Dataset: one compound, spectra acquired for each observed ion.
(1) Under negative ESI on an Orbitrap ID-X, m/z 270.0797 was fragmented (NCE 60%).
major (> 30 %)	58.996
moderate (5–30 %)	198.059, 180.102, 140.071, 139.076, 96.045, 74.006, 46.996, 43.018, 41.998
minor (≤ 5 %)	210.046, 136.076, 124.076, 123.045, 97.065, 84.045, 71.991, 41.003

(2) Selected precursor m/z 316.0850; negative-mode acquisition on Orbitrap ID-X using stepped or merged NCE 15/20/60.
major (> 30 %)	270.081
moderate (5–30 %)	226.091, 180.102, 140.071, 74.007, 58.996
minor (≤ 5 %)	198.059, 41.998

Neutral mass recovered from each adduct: 271.0870 from 270.0797 as [M-H]-, 271.0868 from 316.0850 as [M+HCOO]-.
{"formula": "C12H17NO4S", "fragments": "from the [M-H]- precursor, 180.102 C10H14NO2-, 140.071 C7H10NO2-, 74.006 C2H4NS-, 58.996 C2H3S-, 41.998 CNO-", "smiles": "O=C(O)C1CC(NC(=O)C2CC3CCC2O3)CS1"}
